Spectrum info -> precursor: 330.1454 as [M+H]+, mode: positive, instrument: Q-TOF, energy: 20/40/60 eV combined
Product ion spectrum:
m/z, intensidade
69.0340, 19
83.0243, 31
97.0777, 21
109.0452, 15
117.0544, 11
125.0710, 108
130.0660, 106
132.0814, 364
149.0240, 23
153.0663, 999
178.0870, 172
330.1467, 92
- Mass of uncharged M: 329.1376
- Formula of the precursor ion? C17H20N3O4+
- Major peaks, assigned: 178.0870 C10H12NO2+; 153.0663 C7H9N2O2+; 132.0814 C9H10N+; 130.0660 C9H8N+; 125.0710 C6H9N2O+; 83.0243 C3H3N2O+
- Propose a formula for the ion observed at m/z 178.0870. C10H12NO2+
- From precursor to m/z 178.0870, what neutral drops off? C7H8N2O2
- Best-fit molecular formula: C17H19N3O4
- From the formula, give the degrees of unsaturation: 10
- Anyone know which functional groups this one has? carboxylic acid, amide, benzene ring
- Molecular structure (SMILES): Cc1noc(CCCC(=O)N2Cc3ccccc3CC2C(=O)O)n1
